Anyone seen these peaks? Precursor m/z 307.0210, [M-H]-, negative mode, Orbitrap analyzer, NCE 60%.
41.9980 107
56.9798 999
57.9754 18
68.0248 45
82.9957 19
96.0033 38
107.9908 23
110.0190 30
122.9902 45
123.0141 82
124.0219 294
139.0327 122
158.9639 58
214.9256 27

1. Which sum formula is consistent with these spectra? C13H12N2O3S2
2. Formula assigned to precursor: C13H11N2O3S2-
3. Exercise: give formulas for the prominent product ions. 139.0327 C6H7N2S-, 124.0219 C6H6NS-, 123.0141 C6H5NS-, 122.9902 C6H3OS-, 96.0033 C5H4S-, 41.9980 CNO-
4. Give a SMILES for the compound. CC(=NNC(=O)Cc1cccs1)c1ccc(C(=O)O)s1
